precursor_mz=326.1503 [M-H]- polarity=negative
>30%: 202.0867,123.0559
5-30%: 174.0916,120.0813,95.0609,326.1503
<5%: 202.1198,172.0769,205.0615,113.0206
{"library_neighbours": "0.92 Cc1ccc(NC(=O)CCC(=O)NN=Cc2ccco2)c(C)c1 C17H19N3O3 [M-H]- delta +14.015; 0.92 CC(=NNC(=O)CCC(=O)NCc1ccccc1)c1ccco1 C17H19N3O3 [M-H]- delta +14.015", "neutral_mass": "327.1583", "formula": "C18H21N3O3", "fragments": "202.0867 C12H12NO2-; 174.0916 C11H12NO-; 123.0559 C6H7N2O-; 120.0813 C8H10N-; 95.0609 C5H7N2-", "smiles": "CC(=NNC(=O)CCC(=O)Nc1ccc(C)c(C)c1)c1ccco1", "instrument": "Orbitrap ID-X", "collision_energy": "merged NCE 15/20/60"}
